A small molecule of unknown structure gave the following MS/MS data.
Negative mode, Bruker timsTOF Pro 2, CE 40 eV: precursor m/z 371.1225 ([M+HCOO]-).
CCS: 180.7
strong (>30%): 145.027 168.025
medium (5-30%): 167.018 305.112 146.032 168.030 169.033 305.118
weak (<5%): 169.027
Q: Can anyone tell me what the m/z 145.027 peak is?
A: C7H4F3-
Q: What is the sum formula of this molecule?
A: C16H17F3N2O2
Q: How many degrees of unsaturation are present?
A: 8
Q: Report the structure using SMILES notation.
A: O=C(Cc1cc(F)c(F)cc1F)NC1CCC(=O)NC1C1CC1
